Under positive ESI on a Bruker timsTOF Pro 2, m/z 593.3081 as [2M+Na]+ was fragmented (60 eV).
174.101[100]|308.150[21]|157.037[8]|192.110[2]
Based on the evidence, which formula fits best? C15H19N5O
Total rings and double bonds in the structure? 9
What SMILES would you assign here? Cn1ccnc1C1CCN(C(=O)NCc2ccccn2)C1
